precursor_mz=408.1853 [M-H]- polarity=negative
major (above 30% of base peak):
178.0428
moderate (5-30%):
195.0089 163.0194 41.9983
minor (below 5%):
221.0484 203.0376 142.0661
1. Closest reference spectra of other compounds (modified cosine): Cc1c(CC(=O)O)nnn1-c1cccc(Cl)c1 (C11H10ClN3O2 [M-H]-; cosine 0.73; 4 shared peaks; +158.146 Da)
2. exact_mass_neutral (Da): 409.1921
3. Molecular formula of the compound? C24H28ClN3O
4. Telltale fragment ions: 41.9983 = cyanate
5. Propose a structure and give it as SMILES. C(C)c1c(C(=O)NCCc2ccc(N3CCCCC3)cc2)[nH]c2ccc(Cl)cc12
6. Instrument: Orbitrap ID-X
7. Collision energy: NCE 60%
